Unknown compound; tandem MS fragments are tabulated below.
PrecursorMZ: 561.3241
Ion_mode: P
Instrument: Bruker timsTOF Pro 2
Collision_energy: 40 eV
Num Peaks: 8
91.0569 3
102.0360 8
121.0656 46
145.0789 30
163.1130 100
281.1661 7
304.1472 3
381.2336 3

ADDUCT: [2M+H]+
FORMULA: C15H21FN2O2
SMILES: CC(C)Oc1ccc(C(C)NC(=O)N2CC(F)C2)cc1
